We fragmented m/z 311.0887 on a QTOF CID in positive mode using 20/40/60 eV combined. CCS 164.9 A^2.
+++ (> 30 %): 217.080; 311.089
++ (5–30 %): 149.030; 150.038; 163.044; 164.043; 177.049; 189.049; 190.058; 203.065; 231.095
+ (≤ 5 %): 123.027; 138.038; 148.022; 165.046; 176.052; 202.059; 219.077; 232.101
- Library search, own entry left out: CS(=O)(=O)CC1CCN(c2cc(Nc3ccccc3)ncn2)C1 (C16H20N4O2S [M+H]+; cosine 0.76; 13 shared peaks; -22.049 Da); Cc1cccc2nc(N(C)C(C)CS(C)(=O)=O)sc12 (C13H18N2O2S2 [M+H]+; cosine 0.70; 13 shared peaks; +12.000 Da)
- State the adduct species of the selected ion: [M+H]+
- What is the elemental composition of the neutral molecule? C14H18N2O2S2
- Name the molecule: 2-[(2R)-2-(methanesulfonylmethyl)pyrrolidin-1-yl]-7-methyl-1,3-benzothiazole
- Report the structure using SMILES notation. Cc1cccc2nc(N3CCCC3CS(C)(=O)=O)sc12
